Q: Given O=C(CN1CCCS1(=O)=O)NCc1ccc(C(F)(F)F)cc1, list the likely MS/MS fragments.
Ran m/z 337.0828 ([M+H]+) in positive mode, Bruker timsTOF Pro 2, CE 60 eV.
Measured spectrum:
Abundant [above 30% of base peak]: 109.0454 159.0421 [C8H6F3+]. Less abundant [5-30%]: 70.0656 [C4H8N+] 83.0295 119.0296 [C8H4F+] 134.0276 [C4H8NO2S+] 139.0359 [C8H5F2+]. Low abundance [below 5%]: 99.0232.
CCS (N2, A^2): 177.1
